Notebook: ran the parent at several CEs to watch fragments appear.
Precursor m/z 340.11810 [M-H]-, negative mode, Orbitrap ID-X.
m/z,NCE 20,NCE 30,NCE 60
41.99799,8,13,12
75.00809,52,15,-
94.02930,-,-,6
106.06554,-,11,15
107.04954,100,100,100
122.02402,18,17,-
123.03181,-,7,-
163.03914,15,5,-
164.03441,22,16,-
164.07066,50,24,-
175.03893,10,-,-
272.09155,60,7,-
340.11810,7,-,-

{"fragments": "272.09155 C15H14NO4-; 164.07066 C9H10NO2-; 164.03441 C8H6NO3-; 163.03914 C9H7O3-; 122.02402 C6H4NO2-; 107.04954 C7H7O-; 106.06554 C7H8N-; 41.99799 CNO-", "formula": "C19H19NO5", "smiles": "O=C(COc1ccccc1C)NCC(O)(c1ccoc1)c1ccco1"}
